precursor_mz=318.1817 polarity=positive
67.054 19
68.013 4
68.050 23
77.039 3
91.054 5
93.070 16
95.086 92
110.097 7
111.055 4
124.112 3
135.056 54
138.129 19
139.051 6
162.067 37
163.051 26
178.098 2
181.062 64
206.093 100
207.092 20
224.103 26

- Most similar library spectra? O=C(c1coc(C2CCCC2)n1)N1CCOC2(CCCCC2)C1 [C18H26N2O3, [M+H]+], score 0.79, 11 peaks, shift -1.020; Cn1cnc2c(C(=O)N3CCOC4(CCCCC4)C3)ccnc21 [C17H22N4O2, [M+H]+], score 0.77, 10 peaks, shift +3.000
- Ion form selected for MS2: [M+H]+
- Which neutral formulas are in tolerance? C9H25ClFN7O2 (+0.6 ppm), C8H25FN7O3P (+1.2 ppm), C17H23N3O3 (+1.5 ppm), C14H27ClF3NO (+3.5 ppm); 23 CHNOPSFCl formulas within 10 ppm
- Suggest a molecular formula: C17H23N3O3
- To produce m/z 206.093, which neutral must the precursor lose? C7H12O
- How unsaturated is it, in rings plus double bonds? 8
- Tentative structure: O=C(c1cc(=O)[nH]c(C2CC2)n1)N1CCOC2(CCCCC2)C1
- Structure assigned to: 2-cyclopropyl-6-{1-oxa-4-azaspiro[5.5]undecane-4-carbonyl}-3,4-dihydropyrimidin-4-one
- MS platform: Bruker timsTOF Pro 2
- Which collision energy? 40 eV
- Collision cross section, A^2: 180.7
